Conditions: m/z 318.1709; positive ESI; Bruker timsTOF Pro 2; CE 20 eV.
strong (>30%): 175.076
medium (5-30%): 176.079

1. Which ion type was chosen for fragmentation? [M+H]+
2. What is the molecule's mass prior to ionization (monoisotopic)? 317.1627
3. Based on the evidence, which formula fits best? C18H23NO4
4. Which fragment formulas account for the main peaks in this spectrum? 175.076 C11H11O2+
5. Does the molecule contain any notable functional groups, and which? ester; amide; methoxy; benzene ring; pyrrolidine
6. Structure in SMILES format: CCOC(=O)C1CCCN1C(=O)c1ccc(OC)c(C2CC2)c1
